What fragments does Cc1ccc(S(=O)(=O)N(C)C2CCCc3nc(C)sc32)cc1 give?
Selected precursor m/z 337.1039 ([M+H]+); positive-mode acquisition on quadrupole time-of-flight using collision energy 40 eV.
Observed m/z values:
mz <- c(139.0336, 152.0538, 153.0553, 154.0571, 167.0644, 181.0802, 182.0879, 337.1046)
rel <- c(17, 31, 80, 69, 100, 16, 21, 13)
annotation <- c("C6H7N2S+", "C8H10NS+", NA, "C7H10N2S+", "C8H11N2S+", "C9H13N2S+", "C9H14N2S+", "C16H21N2O2S2+")
